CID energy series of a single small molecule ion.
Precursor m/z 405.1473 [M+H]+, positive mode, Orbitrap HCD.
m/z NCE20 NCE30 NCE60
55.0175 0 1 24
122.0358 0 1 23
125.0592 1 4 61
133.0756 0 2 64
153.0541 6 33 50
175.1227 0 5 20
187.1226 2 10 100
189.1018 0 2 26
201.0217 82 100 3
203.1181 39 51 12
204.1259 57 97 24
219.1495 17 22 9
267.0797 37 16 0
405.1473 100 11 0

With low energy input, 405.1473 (C20H25N2O5S+) is the prominent product ion; with high energy input, 187.1226 (C12H15N2+) is.
{"formula": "C20H24N2O5S", "smiles": "c1(NS(=O)(=O)c2ccc(OC)cc2OC)ccc(C)c(N2CCCCC2=O)c1"}
